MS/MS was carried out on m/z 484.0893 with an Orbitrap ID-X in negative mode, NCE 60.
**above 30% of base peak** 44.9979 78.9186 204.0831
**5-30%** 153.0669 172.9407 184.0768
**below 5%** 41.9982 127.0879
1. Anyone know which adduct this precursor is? [M+HCOO]-
2. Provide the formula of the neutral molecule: C19H23BrFN3O3
3. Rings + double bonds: 9
4. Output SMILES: CC1CCNC(=O)C1NC(=O)C1CCCCN1C(=O)c1ccc(Br)c(F)c1
